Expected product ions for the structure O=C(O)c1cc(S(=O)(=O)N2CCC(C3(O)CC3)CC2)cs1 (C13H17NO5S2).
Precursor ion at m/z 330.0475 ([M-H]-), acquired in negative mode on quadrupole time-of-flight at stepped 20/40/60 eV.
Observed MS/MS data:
161.969	100
222.096	57
82.996	21
286.062	21
194.067	17
166.067	12
77.964	10
165.026	8
146.958	8
82.999	6
138.092	6
137.042	5
162.967	4
166.070	2
Collision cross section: 167.9
